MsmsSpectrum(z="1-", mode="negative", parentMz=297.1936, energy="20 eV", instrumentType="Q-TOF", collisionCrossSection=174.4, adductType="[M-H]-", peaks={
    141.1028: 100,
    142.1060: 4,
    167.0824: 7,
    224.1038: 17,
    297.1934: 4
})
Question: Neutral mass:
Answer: 298.2005
Question: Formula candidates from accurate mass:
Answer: C14H26N4O3 (+1.3 ppm), C12H28F2N4S (+2.0 ppm), C12H23FN8 (-7.0 ppm); 9 CHNOPSFCl formulas within 10 ppm
Question: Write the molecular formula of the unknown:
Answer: C14H26N4O3
Question: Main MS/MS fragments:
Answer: 224.1038 C10H14N3O3-, 167.0824 C8H11N2O2-, 141.1028 C7H13N2O-
Question: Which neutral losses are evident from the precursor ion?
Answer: C4H11N (diethylamine) to 224.1038
Question: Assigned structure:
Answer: CCN(CC)C(=O)CNC(=O)NCC(=O)NC1CCCC1
